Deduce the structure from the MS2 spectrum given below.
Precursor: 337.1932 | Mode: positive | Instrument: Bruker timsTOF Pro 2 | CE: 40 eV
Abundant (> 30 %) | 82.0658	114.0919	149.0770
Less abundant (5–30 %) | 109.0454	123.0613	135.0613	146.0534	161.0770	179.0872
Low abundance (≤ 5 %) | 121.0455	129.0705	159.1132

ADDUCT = [M+H]+
NEUTRAL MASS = 336.1849
PRECURSOR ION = C18H26FN2O3+
DIAGNOSTIC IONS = 109.0454 = fluorobenzyl
FORMULA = C18H25FN2O3
RDBE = 7
GROUPS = amide; methoxy; tertiary amine; benzene ring; pyrrolidine; aryl fluoride
SMILES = COC1CC(C(=O)NC2(c3cccc(F)c3)CCOCC2)N(C)C1
